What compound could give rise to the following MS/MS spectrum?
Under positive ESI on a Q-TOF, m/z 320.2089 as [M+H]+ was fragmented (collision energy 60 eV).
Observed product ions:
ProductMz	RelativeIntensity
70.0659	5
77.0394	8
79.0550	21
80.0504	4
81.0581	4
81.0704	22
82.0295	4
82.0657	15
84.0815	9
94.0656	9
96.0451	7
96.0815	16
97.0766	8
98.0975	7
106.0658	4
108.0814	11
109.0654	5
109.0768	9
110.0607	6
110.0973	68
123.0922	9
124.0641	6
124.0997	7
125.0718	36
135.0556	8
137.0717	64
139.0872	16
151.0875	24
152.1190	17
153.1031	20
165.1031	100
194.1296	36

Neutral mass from [M+H]+: 320.2089 - 1.0073 = 319.2016 Da.
Considering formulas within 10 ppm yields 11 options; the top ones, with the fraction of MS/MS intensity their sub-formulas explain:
C13H26FN5O3 -1.1 ppm, 58%
C16H25N5O2 +2.5 ppm, 100%
C14H30N3O3P -2.7 ppm, 58%
C11H26ClN9 +5.2 ppm, 81%
C13H29N5O2S -8.1 ppm, 58%
m/z 125.0718 fits C16H25N5O2 (as C6H9N2O+) and rules out C11H26ClN9.
Of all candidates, C16H25N5O2 explains the product ions best (+2.5 ppm, RDBE 7).
Given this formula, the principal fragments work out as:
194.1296 C10H16N3O+, loss of C6H10N2O
165.1031 C9H13N2O+, loss of C7H13N3O
153.1031 C8H13N2O+, loss of C8H13N3O
151.0875 C8H11N2O+, loss of C8H15N3O
137.0717 C7H9N2O+, loss of C9H17N3O
125.0718 C6H9N2O+, loss of C10H17N3O
110.0973 C7H12N+, loss of C9H14N4O2
81.0704 C6H9+, loss of C10H17N5O2
79.0550 C6H7+, loss of C10H19N5O2
We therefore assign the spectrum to Cc1nnc(C2CCCN(Cc3nc(CC(C)C)no3)C2C)o1, a compound of formula C16H25N5O2.
